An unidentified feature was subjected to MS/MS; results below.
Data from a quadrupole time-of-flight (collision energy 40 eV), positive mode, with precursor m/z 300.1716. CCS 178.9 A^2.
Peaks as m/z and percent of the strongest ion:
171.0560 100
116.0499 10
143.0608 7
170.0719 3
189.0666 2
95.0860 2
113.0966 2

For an [M+H]+ ion, the uncharged species has mass 300.1716 - 1.0073 = 299.1643 Da.
Neutral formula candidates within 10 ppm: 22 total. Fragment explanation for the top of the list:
C15H26NO3P -2.4 ppm, 92%
C16H26ClNO2 -3.0 ppm, 92%
C17H21N3O2 +3.2 ppm, 100%
Top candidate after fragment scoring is C17H21N3O2 at +3.2 ppm with RDBE 9.
Top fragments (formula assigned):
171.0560 C10H7N2O+, loss of C7H15NO
143.0608 C9H7N2+, loss of C8H15NO2
Interpreted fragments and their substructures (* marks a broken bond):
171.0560 *C(=O)c1c[nH]c(-c2ccccc2)n1
143.0608 *c1c[nH]c(-c2ccccc2)n1
Verdict: CC1(CNC(=O)c2c[nH]c(-c3ccccc3)n2)CCOCC1 (formula C17H21N3O2).
